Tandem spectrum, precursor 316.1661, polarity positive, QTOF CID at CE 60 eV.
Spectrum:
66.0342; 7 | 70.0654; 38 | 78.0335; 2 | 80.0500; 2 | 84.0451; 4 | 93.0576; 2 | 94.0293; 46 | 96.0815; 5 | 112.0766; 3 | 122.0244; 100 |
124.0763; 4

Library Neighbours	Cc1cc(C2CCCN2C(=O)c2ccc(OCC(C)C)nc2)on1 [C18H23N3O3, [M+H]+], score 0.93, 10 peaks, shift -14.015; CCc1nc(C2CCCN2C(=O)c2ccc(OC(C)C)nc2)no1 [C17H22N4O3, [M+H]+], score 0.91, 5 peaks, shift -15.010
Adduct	[M+H]+
Candidate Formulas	C17H21N3O3 (+1.7 ppm), C13H25F3NO2P (+4.2 ppm), C15H20F3N3O (+9.4 ppm); 34 CHNOPSFCl formulas within 10 ppm
Formula	C17H21N3O3
Fragments	124.0763 C7H10NO+; 122.0244 C6H4NO2+; 112.0766 C6H10NO+; 96.0815 C6H10N+; 94.0293 C5H4NO+; 84.0451 C4H6NO+; 70.0654 C4H8N+; 66.0342 C4H4N+
Diagnostic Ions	70.0654 = pyrrolinium (proline/pyrrolidine immonium)
Smiles	Cc1cc(C2CCCN2C(=O)c2ccc(OC(C)C)nc2)on1
